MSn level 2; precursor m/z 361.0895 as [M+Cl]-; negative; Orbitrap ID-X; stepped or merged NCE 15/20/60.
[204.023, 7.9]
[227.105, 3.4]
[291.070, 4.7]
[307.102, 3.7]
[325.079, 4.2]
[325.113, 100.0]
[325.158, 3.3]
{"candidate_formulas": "C17H18N4OS (-0.1 ppm), C15H20FN2O3P (+1.7 ppm), C11H21Cl2FN6 (+3.7 ppm), C14H25ClFO3P (-4.0 ppm), C16H22O5S (+4.0 ppm); 25 CHNOPSFCl formulas within 5 ppm", "formula": "C17H18N4OS", "name": "3-(DIMETHYLAMINO)-N-[2-METHYL-5-(1H-PYRAZOL-5-YL)THIOPHEN-3-YL]BENZAMIDE", "smiles": "Cc1sc(-c2ccn[nH]2)cc1NC(=O)c1cccc(N(C)C)c1"}
